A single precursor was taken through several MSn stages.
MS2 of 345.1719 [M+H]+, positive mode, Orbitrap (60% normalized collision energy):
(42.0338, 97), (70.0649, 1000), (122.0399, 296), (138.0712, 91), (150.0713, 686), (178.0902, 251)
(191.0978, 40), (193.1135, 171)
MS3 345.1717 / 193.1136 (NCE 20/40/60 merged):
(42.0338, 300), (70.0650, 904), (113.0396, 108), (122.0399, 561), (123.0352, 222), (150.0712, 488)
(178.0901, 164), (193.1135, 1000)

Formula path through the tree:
C18H22FN4O2+, minus C7H8N2O2 gives C11H14FN2+
FORMULA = C18H21FN4O2
SMILES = CC(=NNC(=O)CN1CCN(c2ccc(F)cc2)CC1)c1ccco1
NAME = 2-[4-(4-fluorophenyl)-1-piperazinyl]-N'-[1-(2-furyl)ethylidene]acetohydrazide
